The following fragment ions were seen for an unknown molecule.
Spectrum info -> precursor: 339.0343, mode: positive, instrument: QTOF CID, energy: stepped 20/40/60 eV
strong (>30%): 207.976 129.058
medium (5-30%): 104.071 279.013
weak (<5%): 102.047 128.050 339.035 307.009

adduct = [M+H]+
formula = C14H15BrN2O3
smiles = N(C(=O)Cc1c[nH]c2ccc(Br)cc12)C(C)C(=O)OC
